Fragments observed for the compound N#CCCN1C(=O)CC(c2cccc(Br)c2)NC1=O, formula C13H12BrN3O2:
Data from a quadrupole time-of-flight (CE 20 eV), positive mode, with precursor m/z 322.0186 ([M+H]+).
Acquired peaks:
182.9825:14 208.9613:100 225.9892:17 237.0001:40 261.0044:15 268.9940:62 322.0200:27
Collision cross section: 165.3
